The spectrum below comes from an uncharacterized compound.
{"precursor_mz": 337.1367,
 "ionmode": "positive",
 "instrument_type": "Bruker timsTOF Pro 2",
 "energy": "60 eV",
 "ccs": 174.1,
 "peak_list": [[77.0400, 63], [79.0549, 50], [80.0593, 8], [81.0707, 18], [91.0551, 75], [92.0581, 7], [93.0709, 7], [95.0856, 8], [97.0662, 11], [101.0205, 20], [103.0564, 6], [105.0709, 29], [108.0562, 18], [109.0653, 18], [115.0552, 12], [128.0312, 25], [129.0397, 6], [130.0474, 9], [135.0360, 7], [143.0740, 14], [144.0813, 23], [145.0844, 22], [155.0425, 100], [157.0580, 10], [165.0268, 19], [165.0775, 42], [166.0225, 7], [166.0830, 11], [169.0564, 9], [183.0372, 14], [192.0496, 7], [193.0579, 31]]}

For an [M+H]+ ion, the uncharged species has mass 337.1367 - 1.0073 = 336.1294 Da.
Mass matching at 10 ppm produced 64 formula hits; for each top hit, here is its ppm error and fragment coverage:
C12H16N8O4 -0.1 ppm, 97%
C17H18F2N2O3 +2.6 ppm, 97%
C15H15F3N6 -4.8 ppm, 93%
C11H19F2N6O2P +5.7 ppm, 93%
Tie-break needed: C17H18F2N2O3 = C12H16N8O4 on fragment coverage. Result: C17H18F2N2O3 (+2.6 ppm, RDBE 9).
Going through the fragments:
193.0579 C10H7F2N2+, loss of C7H12O3
165.0775 C9H11NO2+, loss of C8H8F2NO
165.0268 C8H3F2N2+, loss of C9H16O3
155.0425 C7H5F2N2+, loss of C10H14O3
144.0813 C10H10N+, loss of C7H9F2NO3
128.0312 C6H4F2N+, loss of C11H15NO3
109.0653 C7H9O+, loss of C10H10F2N2O2
108.0562 C7H8O+, loss of C10H11F2N2O2
81.0707 C6H9+, loss of C11H10F2N2O3
Portions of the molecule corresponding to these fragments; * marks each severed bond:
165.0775 *N(*)C(=O)C1CC1C1CCOCC1
128.0312 *Nc1cc(F)c(F)cc1*
Assigned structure O=C1CN(C(=O)C2CC2C2CCOCC2)c2cc(F)c(F)cc2N1; molecular formula C17H18F2N2O3.
